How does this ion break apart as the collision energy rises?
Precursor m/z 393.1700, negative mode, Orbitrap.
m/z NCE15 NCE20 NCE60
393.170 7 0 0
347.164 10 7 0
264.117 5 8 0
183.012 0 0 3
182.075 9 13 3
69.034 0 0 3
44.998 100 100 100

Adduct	[M+HCOO]-
Formula	C16H24N6OS
Smiles	Cn1ncnc1C1(O)CCN(c2nc(C3CCCCC3)ns2)CC1
